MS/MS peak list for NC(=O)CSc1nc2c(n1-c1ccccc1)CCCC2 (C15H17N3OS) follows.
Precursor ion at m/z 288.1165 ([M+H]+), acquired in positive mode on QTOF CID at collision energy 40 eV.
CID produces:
126.038  5
170.097  29
182.085  3
187.033  3
197.108  3
199.124  2
201.049  12
210.115  4
229.080  100
243.096  12
271.091  5
